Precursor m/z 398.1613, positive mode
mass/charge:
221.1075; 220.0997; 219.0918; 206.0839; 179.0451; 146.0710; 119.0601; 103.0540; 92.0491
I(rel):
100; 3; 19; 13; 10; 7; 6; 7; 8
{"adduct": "[M+H]+", "formula": "C23H19N5O2", "smiles": "O=C(NC(Cc1ccccc1)c1nc2ccccc2[nH]1)c1cc(-c2ccco2)[nH]n1", "instrument": "Orbitrap ID-X", "collision_energy": "NCE 60%"}
